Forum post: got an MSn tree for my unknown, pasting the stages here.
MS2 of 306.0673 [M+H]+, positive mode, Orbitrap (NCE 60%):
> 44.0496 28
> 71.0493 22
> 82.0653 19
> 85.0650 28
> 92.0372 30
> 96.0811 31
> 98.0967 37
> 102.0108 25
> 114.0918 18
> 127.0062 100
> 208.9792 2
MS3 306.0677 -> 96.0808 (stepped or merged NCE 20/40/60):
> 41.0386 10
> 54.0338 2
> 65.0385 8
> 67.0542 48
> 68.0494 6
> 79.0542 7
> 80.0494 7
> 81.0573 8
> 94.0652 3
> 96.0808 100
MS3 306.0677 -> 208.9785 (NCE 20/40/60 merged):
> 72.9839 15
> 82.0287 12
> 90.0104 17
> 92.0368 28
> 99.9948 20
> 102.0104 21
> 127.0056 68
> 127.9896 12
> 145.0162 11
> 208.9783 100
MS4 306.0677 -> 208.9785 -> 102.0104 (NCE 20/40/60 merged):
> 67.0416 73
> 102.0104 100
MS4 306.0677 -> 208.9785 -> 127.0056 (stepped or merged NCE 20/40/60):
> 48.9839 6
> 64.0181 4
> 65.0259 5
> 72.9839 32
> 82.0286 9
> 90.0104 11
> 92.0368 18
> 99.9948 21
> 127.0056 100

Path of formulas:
C11H17ClN3O3S+ -(C5H7ClN2O3S)-> C6H10N+
FORMULA	C11H16ClN3O3S
SMILES	Nc1ncc(Cl)cc1S(=O)(=O)N1CCCC(O)CC1
